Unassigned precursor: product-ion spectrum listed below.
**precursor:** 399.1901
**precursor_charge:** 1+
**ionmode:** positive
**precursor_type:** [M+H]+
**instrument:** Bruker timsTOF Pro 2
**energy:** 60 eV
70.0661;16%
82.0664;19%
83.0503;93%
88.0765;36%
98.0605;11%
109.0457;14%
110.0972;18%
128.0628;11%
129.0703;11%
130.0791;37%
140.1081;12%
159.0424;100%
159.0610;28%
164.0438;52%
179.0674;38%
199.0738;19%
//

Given [M+H]+, one obtains M = 399.1901 - 1.0073 = 398.1828 Da.
Against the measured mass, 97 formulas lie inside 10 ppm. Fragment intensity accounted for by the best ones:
C15H23FN8O4 +0.5 ppm, 96%
C20H25F3N2O3 +2.8 ppm, 100%
C20H28F2N2O2S -2.8 ppm, 100%
Coverage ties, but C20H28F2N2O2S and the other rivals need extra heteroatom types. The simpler C20H25F3N2O3 is right (+2.8 ppm; RDBE 8).
Identify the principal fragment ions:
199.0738 C11H10F3+, loss of C9H16N2O3
159.0610 C11H8F+, loss of C9H18F2N2O3
159.0424 C8H6F3+, loss of C12H20N2O3
110.0972 C7H12N+, loss of C13H14F3NO3
88.0765 C4H10NO+, loss of C16H16F3NO2
83.0503 C5H7O+, loss of C15H19F3N2O2
82.0664 C5H8N+, loss of C15H18F3NO3
Interpreted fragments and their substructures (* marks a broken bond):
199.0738 *C1CC(c2cccc(C(F)(F)F)c2)C1
159.0424 *C(*)c1cccc(C(F)(F)F)c1
83.0503 *CC1(*)CCOC1
Pretty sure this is CC1CN(C(=O)NC2CC(c3cccc(C(F)(F)F)c3)C2)CC2(CCOC2)O1 - formula checks out as C20H25F3N2O3.
